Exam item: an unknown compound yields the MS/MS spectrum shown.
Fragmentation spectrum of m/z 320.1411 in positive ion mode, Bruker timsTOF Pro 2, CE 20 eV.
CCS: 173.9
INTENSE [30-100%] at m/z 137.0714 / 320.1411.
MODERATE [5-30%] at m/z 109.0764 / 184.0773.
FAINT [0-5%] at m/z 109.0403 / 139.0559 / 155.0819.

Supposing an [M+H]+ ion, M works out to 320.1411 - 1.0073 = 319.1338 Da.
formula_candidates=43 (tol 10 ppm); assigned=C16H18FN3O3; error=+1.9 ppm; rdbe=9
Key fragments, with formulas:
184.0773 C9H11FNO2+, loss of C7H8N2O
137.0714 C7H9N2O+, loss of C9H10FNO2
109.0764 C6H9N2+, loss of C10H10FNO3
Portions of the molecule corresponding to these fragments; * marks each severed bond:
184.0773 *NC(=O)COc1cc(C)ccc1F
137.0714 *C1(c2ncc[nH]2)CCOC1
Correct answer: Cc1ccc(F)c(OCC(=O)NC2(c3ncc[nH]3)CCOC2)c1 with formula C16H18FN3O3
Caveat: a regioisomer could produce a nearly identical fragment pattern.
